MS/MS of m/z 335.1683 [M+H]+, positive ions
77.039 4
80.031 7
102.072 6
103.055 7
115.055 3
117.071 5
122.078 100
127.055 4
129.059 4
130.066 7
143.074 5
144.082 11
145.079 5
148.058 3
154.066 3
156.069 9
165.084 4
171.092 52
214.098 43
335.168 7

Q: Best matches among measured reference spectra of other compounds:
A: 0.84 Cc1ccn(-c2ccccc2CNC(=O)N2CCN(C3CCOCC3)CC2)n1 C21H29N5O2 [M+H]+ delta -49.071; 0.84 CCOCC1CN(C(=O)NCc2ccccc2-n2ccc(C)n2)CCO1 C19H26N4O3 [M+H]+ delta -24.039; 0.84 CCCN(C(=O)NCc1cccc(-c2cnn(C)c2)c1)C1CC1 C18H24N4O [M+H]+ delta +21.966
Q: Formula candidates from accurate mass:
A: C17H20F2N4O (+1.5 ppm), C16H24F2O5 (+5.5 ppm), C10H25F2N4O4P (+8.6 ppm), C17H25F3OS (+9.6 ppm); 39 CHNOPSFCl formulas within 10 ppm
Q: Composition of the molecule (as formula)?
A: C17H20F2N4O
Q: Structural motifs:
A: urea; benzene ring; pyrrolidine; pyrazole
Q: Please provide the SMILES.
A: CC(NC(=O)N1CCCC1C(F)F)c1cccc(-n2cccn2)c1
Q: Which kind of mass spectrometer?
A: Bruker timsTOF Pro 2
Q: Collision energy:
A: stepped 20/40/60 eV
Q: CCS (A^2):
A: 170.8
